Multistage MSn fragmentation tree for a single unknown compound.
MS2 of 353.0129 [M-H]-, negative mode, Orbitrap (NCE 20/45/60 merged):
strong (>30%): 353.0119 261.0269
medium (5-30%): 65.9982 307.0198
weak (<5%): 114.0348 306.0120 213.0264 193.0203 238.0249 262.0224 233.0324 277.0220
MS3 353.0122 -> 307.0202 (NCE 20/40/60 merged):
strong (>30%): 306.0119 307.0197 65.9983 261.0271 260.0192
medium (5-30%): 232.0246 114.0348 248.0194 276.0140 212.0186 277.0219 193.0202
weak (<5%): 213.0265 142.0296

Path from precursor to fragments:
C13H4F3N4O5- -(NO2)-> C13H4F3N3O3-
1. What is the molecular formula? C13H5F3N4O5
2. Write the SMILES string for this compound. N#Cc1c(C(F)(F)F)c([N+](=O)[O-])c(-c2cccc([N+](=O)[O-])c2)[nH]c1=O
3. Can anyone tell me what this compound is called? SynuClean-D
